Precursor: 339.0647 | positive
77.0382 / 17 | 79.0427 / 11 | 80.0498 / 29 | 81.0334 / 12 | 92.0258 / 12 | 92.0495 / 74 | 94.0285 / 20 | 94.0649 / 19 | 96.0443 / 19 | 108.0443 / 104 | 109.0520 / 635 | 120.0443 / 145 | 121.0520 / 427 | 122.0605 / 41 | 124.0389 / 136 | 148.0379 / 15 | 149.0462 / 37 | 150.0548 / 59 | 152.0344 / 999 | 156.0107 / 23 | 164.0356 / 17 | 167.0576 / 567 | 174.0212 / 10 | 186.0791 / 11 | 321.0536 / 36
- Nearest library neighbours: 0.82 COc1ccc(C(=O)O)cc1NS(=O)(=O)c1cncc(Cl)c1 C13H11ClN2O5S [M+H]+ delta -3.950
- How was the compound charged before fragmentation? [M+H]+
- State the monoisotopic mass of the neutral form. 338.0573
- Which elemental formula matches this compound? C14H14N2O6S
- What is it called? 4-methoxy-3-(6-methoxypyridine-3-sulfonamido)benzoic acid
- In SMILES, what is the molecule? COc1ccc(S(=O)(=O)Nc2cc(C(=O)O)ccc2OC)cn1
- Which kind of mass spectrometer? Bruker timsTOF Pro 2
- CE: 40 eV
- Collision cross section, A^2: 247.3
